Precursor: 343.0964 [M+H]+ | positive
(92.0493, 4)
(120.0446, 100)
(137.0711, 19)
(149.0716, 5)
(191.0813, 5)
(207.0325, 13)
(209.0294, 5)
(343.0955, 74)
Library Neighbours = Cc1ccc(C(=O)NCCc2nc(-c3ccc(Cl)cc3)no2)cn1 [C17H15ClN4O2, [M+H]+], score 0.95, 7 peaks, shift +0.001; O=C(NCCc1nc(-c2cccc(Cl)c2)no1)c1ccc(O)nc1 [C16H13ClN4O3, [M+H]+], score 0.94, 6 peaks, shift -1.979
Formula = C17H15ClN4O2
Groups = amide; benzene ring; pyridine; aryl chloride
Smiles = Cc1ccc(C(=O)NCCc2nc(-c3cccc(Cl)c3)no2)cn1
Instrument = Bruker timsTOF Pro 2
Collision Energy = 20 eV
Ccs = 175.9
